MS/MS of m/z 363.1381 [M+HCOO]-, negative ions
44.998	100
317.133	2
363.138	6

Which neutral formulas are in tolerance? C17H22N2O2S (-0.9 ppm), C12H25F2O5P (-2.7 ppm), C25H18 (-3.0 ppm), C13H25ClF2O4 (-3.3 ppm); 23 CHNOPSFCl formulas within 5 ppm
Which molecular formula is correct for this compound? C17H22N2O2S
Formula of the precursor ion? C18H23N2O4S-
Putative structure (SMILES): O=C(NCCC(CCO)c1cccs1)NCc1ccccc1
Instrument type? Orbitrap ID-X, MSn scans merged into one pseudo-MS2
Energy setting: NCE 15/20/40/60 merged
